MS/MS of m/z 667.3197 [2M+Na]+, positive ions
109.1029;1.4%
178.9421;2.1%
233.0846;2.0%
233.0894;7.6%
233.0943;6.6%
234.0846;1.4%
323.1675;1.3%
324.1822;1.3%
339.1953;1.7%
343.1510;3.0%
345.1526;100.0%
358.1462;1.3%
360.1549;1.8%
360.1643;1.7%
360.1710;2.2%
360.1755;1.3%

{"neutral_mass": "322.1641", "formula": "C15H22N4O4", "smiles": "CC(=O)N1CC(C(=O)N2CCOC(c3noc(C(C)C)n3)C2)C1", "instrument": "Bruker timsTOF Pro 2", "collision_energy": "20/40/60 eV combined", "ccs": "246.3"}
